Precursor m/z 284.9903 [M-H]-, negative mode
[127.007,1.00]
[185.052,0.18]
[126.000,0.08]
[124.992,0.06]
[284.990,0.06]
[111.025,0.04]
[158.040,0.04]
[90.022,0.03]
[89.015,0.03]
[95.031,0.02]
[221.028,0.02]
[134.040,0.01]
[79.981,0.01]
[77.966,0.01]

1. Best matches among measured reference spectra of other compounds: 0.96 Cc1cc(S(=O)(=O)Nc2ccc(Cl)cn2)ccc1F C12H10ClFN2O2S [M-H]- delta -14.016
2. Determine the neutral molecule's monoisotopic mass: 285.9979
3. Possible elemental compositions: C9H10ClF2O4P (+0.9 ppm), C11H8ClFN2O2S (-1.1 ppm), C8H3FN4O7 (-3.5 ppm); 60 CHNOPSFCl formulas within 10 ppm
4. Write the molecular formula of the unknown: C11H8ClFN2O2S
5. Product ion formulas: 127.007 C5H4ClN2-; 90.022 C5H2N2-
6. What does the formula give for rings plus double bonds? 8
7. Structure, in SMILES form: O=S(=O)(Nc1ccc(Cl)cn1)c1ccc(F)cc1
8. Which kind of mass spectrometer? Bruker timsTOF Pro 2
9. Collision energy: 40 eV
10. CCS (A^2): 156.6
